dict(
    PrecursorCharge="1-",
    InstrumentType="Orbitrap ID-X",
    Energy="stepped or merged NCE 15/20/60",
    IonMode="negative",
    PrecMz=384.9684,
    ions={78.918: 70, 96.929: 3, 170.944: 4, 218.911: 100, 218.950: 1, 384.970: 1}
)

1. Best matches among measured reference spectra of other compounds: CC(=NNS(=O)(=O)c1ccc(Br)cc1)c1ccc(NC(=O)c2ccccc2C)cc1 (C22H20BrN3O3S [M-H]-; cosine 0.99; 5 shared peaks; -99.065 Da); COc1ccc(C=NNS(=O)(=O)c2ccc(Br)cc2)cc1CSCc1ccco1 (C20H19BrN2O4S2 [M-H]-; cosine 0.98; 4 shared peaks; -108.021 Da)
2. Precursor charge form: [M-H]-
3. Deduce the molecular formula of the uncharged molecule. C14H15BrN2O2S2
4. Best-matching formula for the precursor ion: C14H14BrN2O2S2-
5. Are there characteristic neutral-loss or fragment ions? 78.918 = bromide
6. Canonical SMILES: c1cc(Br)ccc1S(=O)(=O)NN=C(c1cccs1)C(C)C
